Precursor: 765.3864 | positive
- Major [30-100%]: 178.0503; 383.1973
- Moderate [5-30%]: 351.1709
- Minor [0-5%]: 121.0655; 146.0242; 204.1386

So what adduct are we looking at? [2M+H]+. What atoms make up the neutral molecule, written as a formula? C22H26N2O4. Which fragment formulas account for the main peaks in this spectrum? 383.1973 C22H27N2O4+, 351.1709 C21H23N2O3+, 178.0503 C9H8NO3+. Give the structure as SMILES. c1cc(OC)ccc1CC1CCN(C(=O)c2cccc(NC(=O)OC)c2)CC1. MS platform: Bruker timsTOF Pro 2. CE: 60 eV. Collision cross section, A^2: 258.0.
